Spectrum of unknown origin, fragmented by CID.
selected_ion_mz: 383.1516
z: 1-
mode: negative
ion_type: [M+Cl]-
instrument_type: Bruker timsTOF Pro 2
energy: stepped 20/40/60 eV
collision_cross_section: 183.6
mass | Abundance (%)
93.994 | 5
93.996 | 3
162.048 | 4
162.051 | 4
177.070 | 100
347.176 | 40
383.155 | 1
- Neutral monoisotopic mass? 348.1831
- What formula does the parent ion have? C14H28ClN4O4S-
- Which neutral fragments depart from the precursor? ClH (hydrogen chloride) to 347.176
- Based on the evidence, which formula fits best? C14H28N4O4S
- Number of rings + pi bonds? 3
- Groups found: tertiary amine, sulfonamide, urea, piperidine, morpholine
- Please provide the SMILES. CC(CN1CCOCC1)NC(=O)N1CCCC(NS(C)(=O)=O)C1
